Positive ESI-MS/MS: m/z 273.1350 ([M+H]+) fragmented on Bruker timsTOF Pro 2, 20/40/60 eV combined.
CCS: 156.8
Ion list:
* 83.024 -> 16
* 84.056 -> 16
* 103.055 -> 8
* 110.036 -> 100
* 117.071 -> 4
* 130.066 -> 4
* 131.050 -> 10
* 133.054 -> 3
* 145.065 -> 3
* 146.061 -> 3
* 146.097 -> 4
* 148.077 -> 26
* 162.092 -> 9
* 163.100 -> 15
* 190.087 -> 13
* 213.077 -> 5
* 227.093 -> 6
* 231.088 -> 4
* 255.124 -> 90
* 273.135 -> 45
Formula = C14H16N4O2
Smiles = CC1CCN(C(=O)c2ncn(C)n2)c2c(O)cccc21
